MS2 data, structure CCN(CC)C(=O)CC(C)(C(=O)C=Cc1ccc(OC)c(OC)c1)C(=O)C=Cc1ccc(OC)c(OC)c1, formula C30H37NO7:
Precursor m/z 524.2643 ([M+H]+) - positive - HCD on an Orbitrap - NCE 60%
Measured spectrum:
74.0965 | 0.16; 103.0544 | 0.03; 105.0700 | 0.03; 119.0494 | 0.02; 123.0442 | 0.07; 132.0572 | 0.04; 133.0650 | 0.03; 148.0522 | 0.14; 160.0522 | 0.06; 163.0756 | 0.50; 176.0473 | 0.05; 191.0707 | 1.00
